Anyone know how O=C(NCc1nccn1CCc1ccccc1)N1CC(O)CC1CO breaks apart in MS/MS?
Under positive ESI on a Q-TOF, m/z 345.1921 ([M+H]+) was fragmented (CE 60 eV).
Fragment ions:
185.1083 13 C12H13N2+
170.0841 5 C11H10N2+
169.0771 9 C11H9N2+
117.0708 2
105.0703 100 C8H9+
103.0546 16 C8H7+
81.0450 5 C4H5N2+
79.0546 17 C6H7+
77.0389 13 C6H5+
Ion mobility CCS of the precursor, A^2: 182.6
